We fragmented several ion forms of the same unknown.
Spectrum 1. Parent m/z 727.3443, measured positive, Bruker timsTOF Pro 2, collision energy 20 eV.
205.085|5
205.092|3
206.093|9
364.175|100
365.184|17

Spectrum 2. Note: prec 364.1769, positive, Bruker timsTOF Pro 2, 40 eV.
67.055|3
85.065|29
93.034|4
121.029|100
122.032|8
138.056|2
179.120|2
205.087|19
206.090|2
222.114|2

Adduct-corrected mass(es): 363.1685 from 727.3443 as [2M+H]+; 363.1696 from 364.1769 as [M+H]+.
Formula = C19H25NO6
Fragments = from the [M+H]+ precursor, 205.087 C12H13O3+, 121.029 C7H5O2+, 93.034 C6H5O+, 85.065 C5H9O+, 67.055 C5H7+
Smiles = O=C(O)CC1(NC(=O)c2ccc(OCC3CCCO3)cc2)CCOCC1
